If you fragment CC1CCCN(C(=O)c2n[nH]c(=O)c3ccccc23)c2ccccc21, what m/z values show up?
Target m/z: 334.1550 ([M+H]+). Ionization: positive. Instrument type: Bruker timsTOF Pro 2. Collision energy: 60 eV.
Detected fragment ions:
Peak | MZ | Abund | annotation
1 | 90.035 | 100 | C6H4N+
2 | 145.040 | 36 | C8H5N2O+
3 | 117.046 | 36 | C7H5N2+
4 | 120.082 | 7 | C8H10N+
5 | 146.097 | 4 | C10H12N+
6 | 118.066 | 3 | C8H8N+
7 | 132.081 | 3 | C9H10N+
8 | 106.066 | 2 | C7H8N+
Ion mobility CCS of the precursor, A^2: 173.4
